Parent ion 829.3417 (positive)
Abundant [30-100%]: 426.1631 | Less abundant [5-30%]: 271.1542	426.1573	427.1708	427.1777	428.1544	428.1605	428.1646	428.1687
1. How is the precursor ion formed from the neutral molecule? [2M+Na]+
2. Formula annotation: C20H26ClN5O2
3. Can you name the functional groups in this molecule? amide; benzene ring; aryl chloride
4. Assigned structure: O=C(CCNC(=O)c1ccc(Cl)cc1)NCCCc1nnc2n1CCCCC2
5. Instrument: Bruker timsTOF Pro 2
6. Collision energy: 60 eV
